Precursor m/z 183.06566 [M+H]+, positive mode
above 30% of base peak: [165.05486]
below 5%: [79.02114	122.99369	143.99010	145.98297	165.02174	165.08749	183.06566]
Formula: C9H10O4
Fragments: 165.05486 C9H9O3+
Class: Benzenoids > Benzene and substituted derivatives > Benzoic acids and derivatives
Np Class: Shikimates and Phenylpropanoids > Phenolic acids (C6-C1) > Simple phenolic acids
Smiles: COc1cccc(OC)c1C(=O)O
Name: 2,6-DIMETHOXYBENZOIC ACID
Main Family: Hypoxidaceae
Instrument: Orbitrap ID-X
Collision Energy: NCE 15%
